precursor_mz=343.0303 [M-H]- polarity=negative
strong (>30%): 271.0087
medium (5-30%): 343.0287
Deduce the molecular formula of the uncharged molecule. C13H17BrN2O4. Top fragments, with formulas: 271.0087 C10H12BrN2O2-. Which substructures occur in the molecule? carboxylic acid, amide, aryl bromide. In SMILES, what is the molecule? O=C(O)CCN(C(=O)c1cc(Br)c[nH]1)C1CCOCC1. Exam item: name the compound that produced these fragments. 3-[1-(4-bromo-1H-pyrrol-2-yl)-N-(oxan-4-yl)formamido]propanoic acid. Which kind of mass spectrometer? Bruker timsTOF Pro 2. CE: 20 eV. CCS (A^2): 181.1.
